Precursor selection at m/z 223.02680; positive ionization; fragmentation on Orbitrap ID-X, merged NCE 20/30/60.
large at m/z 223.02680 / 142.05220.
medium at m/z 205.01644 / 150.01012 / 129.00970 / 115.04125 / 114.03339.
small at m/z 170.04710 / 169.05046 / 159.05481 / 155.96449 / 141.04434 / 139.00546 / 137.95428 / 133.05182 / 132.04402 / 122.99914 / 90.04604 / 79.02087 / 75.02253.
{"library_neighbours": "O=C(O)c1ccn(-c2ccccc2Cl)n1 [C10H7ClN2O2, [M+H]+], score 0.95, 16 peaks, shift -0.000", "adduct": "[M+H]+", "neutral_mass": "222.0196", "formula": "C10H7ClN2O2", "neutral_losses": "H2O (water) to 205.01644", "smiles": "O=C(O)c1ccn(-c2cccc(Cl)c2)n1"}
